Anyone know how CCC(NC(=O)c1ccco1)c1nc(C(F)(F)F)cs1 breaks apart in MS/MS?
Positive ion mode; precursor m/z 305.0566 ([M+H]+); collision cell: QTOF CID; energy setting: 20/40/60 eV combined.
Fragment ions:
86.9700 / 5.4,
95.0130 / 51.9 [C5H3O2+],
106.9764 / 18.0,
112.0397 / 27.1 [C5H6NO2+],
165.9935 / 12.4 [C5H3F3NS+],
174.0189 / 58.2 [C7H6F2NS+],
194.0252 / 100.0 [C7H7F3NS+],
305.0571 / 9.7 [C12H12F3N2O2S+]
